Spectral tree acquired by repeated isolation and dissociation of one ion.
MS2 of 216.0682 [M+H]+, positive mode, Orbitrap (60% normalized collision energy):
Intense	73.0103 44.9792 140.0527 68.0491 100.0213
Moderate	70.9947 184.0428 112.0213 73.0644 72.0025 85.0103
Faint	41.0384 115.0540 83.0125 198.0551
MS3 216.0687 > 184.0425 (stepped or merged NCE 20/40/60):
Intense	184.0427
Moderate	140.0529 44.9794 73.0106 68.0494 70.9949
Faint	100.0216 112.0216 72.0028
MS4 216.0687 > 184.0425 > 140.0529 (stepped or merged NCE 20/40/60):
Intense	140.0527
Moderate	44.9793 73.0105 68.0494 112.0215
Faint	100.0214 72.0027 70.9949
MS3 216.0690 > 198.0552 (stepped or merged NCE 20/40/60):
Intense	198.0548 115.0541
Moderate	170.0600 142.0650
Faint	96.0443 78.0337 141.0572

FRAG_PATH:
C9H14NO3S+ -(CH4O)-> C8H10NO2S+ -(CO2)-> C7H10NS+
1. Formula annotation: C9H13NO3S
2. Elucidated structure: COC(C)(C)c1nc(C)c(C(=O)O)s1
3. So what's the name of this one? 2-(2-methoxypropan-2-yl)-4-methyl-1,3-thiazole-5-carboxylic acid
